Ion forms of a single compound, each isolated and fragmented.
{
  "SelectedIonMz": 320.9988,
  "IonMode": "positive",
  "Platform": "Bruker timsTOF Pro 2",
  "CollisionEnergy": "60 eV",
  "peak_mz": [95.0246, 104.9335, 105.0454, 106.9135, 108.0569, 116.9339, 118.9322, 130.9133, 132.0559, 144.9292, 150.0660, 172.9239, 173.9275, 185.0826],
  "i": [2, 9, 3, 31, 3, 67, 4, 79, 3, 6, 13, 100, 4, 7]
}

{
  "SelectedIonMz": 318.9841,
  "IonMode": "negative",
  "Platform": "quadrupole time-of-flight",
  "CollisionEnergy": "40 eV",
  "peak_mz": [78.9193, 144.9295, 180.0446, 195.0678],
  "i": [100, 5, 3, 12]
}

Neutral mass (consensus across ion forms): 319.9915 from 320.9988 as [M+H]+, 319.9914 from 318.9841 as [M-H]-
- Composition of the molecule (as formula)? C12H9BrN4O2
- Can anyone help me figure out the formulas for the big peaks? from the [M-H]- precursor, 195.0678 C11H7N4-; 144.9295 C4H2BrO-; 78.9193 Br-
- Canonical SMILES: Cn1[nH]cc2c(=NC(=O)c3ccoc3Br)ccnc1-2
